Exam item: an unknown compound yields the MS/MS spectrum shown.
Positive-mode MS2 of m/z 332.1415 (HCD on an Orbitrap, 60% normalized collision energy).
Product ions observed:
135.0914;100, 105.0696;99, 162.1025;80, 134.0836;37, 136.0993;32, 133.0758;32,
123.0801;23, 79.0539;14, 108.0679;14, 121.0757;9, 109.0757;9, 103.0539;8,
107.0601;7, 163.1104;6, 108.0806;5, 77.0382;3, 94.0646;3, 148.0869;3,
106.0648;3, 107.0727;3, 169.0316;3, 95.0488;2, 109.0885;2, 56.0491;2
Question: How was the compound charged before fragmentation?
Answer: [M+H]+
Question: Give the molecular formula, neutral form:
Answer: C17H21N3O2S
Question: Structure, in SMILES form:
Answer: Cc1ccc(C)c(S(=O)(=O)N2CCn3nc4c(c3C2)CCC4)c1
